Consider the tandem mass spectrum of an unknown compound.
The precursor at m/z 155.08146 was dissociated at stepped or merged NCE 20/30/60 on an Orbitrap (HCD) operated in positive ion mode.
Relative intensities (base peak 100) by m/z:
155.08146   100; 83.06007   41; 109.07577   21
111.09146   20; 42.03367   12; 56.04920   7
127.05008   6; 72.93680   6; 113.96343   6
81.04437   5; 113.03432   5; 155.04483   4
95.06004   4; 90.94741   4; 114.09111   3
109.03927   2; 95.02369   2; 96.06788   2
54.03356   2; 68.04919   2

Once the [M+H]+ adduct is accounted for, M = 155.08146 - 1.0073 = 154.0742 Da.
We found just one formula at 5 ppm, C7H10N2O2, with -0.3 ppm error and RDBE 4.
Proposed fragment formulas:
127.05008 C5H7N2O2+, loss of ethylene (C2H4)
113.03432 C4H5N2O2+, loss of propene (C3H6)
111.09146 C6H11N2+, loss of carbon dioxide (CO2)
109.07577 C6H9N2+, loss of formic acid (or H2O + CO) (CH2O2)
95.06004 C5H7N2+, loss of C2H4O2
83.06007 C4H7N2+, loss of C3H4O2
81.04437 C4H5N2+, loss of C3H6O2 (methyl acetate or propionic acid)
Which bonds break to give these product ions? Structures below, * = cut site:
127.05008 *C(*)n1ccnc1C(=O)O
113.03432 *n1ccnc1C(=O)O
111.09146 *c1nccn1C(C)C
109.07577 *c1nccn1C(C)C
Confirmed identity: 1-isopropyl-1H-imidazole-2-carboxylic acid, C7H10N2O2, CC(C)n1ccnc1C(=O)O
